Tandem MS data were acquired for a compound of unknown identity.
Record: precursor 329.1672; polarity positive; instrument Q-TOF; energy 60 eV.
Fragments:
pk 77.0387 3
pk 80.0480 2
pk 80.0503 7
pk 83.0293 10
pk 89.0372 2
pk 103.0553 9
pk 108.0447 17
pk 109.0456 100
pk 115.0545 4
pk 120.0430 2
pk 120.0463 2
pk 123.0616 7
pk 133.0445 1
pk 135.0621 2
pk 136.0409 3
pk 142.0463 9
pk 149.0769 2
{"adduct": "[M+H]+", "fragments": "123.0616 C8H8F+, 115.0545 C9H7+, 109.0456 C7H6F+, 108.0447 C6H6NO+, 77.0387 C6H5+", "formula": "C19H21FN2O2", "groups": "carboxylic acid; tertiary amine; benzene ring; pyridine; pyrrolidine; aryl fluoride", "smiles": "CC1(Cc2ccc(F)cc2)CCCN1Cc1cncc(C(=O)O)c1"}
